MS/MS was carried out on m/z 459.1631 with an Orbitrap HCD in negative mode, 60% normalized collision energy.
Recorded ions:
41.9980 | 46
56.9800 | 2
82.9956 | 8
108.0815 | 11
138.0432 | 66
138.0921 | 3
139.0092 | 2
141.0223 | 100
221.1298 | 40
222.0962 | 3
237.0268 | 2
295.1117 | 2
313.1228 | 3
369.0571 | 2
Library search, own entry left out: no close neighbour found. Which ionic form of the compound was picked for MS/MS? [M-H]-. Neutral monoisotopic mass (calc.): 460.1700. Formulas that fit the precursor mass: C23H29ClN4O2S (+0.9 ppm), C13H27ClF2N10O2S (+1.7 ppm), C15H25ClF4N8O2 (-4.6 ppm); 131 CHNOPSFCl formulas within 5 ppm. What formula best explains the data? C23H29ClN4O2S. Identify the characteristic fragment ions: 41.9980 = cyanate. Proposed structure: C(=O)(NC(CC1CCCC1)C(=O)NC1CC1)c1ccc(CNc2cc(Cl)cnc2C)s1.
